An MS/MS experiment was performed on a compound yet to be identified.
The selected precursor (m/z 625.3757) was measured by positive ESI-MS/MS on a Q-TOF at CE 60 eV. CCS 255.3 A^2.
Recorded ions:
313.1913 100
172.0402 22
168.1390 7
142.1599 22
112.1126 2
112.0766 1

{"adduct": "[2M+H]+", "neutral_mass": "312.1838", "fragments": "313.1913 C19H25N2O2+; 172.0402 C10H6NO2+; 168.1390 C10H18NO+; 142.1599 C9H20N+", "formula": "C19H24N2O2", "rdbe": "9", "groups": "amide; benzene ring; pyridine; piperidine", "smiles": "CCC1(CC)CCN(C(=O)c2c[nH]c(=O)c3ccccc23)CC1"}
